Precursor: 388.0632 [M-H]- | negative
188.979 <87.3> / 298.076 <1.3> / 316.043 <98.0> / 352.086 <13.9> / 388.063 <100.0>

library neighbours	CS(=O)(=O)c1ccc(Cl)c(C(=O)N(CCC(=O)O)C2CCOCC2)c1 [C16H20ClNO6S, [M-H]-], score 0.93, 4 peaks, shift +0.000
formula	C16H20ClNO6S
fragments	352.086 C16H18NO6S-, 316.043 C13H15ClNO4S-, 188.979 C7H6ClO2S-
neutral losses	ClH (hydrogen chloride) to 352.086
groups	carboxylic acid; amide; sulfone; benzene ring; aryl chloride
smiles	c1(C(=O)N(CCC(=O)O)CC2CCCO2)cc(S(C)(=O)=O)ccc1Cl
instrument	Bruker timsTOF Pro 2
collision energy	stepped 20/40/60 eV
ccs	183.7
